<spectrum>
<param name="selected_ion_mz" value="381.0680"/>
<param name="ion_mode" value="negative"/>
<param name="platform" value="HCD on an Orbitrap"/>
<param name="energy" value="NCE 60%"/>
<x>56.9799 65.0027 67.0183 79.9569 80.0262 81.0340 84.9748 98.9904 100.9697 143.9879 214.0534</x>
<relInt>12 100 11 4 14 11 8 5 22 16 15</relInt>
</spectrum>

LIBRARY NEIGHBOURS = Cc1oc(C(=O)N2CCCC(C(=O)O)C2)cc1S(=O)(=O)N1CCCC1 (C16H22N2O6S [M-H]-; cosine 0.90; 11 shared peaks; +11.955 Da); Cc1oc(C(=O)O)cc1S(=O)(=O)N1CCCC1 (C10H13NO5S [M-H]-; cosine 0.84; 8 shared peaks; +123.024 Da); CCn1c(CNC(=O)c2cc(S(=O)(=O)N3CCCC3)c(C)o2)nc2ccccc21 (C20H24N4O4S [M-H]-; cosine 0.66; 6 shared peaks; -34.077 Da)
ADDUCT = [M-H]-
CANDIDATE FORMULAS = C17H19ClN2O4S (-0.3 ppm), C14H13F2N6O3P (-0.5 ppm), C14H23Cl2F3O2S (+1.3 ppm), C17H12FN6O2P (+2.5 ppm), C17H17Cl2FN4O (-2.8 ppm); 97 CHNOPSFCl formulas within 5 ppm
FORMULA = C17H19ClN2O4S
SMILES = Cc1ccc(Cl)cc1NC(=O)c1cc(S(=O)(=O)N2CCCC2)c(C)o1
